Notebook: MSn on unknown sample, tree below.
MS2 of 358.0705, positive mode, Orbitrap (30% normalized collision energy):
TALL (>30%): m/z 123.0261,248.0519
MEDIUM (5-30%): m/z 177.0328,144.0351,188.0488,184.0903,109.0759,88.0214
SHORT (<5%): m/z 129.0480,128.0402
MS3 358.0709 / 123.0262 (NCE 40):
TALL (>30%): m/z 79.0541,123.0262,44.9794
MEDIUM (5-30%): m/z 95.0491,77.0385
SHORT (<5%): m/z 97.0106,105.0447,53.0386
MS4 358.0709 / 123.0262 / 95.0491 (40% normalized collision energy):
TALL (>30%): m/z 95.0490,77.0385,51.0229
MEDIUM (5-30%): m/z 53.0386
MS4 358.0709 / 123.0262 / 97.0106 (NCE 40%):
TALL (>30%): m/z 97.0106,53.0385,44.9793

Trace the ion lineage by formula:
C14H20N3O2S3+, minus C7H13N3O2S2 gives C7H7S+, minus C2H2 gives C5H5S+
adduct	[M+H]+
formula	C14H19N3O2S3
smiles	Cc1nc(S(=O)(=O)N2CCSC(c3cccs3)CC2)cn1C
